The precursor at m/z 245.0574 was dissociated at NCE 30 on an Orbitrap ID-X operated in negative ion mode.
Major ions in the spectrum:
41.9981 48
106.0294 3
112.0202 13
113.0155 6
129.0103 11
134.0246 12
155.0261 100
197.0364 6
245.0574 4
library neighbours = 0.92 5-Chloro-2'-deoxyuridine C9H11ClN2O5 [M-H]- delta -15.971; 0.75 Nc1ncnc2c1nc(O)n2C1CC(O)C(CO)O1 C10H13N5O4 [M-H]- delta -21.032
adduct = [M-H]-
candidate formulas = C12H16ClFS (+0.6 ppm), C9H11FN2O5 (-2.1 ppm), C12H10N2O4 (+2.5 ppm), C15H9F3 (-3.9 ppm), C10H15O5P (-4.2 ppm); 13 CHNOPSFCl formulas within 5 ppm
formula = C9H11FN2O5
precursor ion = C9H10FN2O5-
diagnostic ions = 41.9981 = cyanate
smiles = O=c1[nH]c(=O)n(C2CC(O)C(CO)O2)cc1F
name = floxuridine
